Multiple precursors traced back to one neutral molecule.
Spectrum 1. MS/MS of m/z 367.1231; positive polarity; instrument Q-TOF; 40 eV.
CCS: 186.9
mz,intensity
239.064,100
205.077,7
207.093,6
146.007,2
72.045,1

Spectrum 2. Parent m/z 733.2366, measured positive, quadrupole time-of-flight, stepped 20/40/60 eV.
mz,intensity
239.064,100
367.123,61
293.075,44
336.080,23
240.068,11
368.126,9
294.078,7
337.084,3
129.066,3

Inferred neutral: 366.1158 from 367.1231 as [M+H]+, 366.1147 from 733.2366 as [2M+H]+
{"formula": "C19H18N4O2S", "fragments": "from the [2M+H]+ precursor, 336.080 C18H14N3O2S+, 293.075 C17H13N2OS+, 239.064 C14H11N2S+, 129.066 C5H9N2O2+", "smiles": "CNC(=O)NC(=O)CCSc1nnc(-c2ccccc2)c2ccccc12"}
